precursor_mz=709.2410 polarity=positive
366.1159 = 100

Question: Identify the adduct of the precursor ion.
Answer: [2M+Na]+
Question: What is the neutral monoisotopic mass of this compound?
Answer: 343.1256
Question: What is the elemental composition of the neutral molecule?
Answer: C14H16F3N5O2
Question: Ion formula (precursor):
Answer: C28H32F6N10NaO4+
Question: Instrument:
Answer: Bruker timsTOF Pro 2
Question: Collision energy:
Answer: 20 eV
Question: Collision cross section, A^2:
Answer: 258.5
